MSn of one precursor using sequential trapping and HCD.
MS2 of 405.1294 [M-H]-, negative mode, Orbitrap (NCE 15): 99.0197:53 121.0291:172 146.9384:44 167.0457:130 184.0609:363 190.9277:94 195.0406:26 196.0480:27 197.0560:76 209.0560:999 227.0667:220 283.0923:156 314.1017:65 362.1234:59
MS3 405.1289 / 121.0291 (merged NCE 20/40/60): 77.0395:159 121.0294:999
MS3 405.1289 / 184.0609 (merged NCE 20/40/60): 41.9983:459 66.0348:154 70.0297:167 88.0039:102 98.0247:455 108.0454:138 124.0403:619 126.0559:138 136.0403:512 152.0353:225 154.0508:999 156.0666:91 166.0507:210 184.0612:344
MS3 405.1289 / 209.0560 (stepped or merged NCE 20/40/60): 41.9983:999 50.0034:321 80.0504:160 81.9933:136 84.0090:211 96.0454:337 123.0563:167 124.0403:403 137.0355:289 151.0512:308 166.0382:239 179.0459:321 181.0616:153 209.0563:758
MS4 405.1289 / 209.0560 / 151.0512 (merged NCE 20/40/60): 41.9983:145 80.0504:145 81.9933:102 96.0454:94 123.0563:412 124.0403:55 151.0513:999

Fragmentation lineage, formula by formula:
C19H21N2O8-, minus C12H16N2O6 gives C7H5O2-
C19H21N2O8-, minus C11H11NO4 gives C8H10NO4-
C19H21N2O8-, minus C10H12O4 gives C9H9N2O4-, minus C2H2O2 gives C7H7N2O2-
Question: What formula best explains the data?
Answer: C19H22N2O8
Question: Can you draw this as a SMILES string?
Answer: C=C1CCOC2(C(O)C(C)(O)COC(=O)c3ccccc3)NC(=O)C1(O)NC2=O
Question: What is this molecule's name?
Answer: Bicyclomycin benzoate
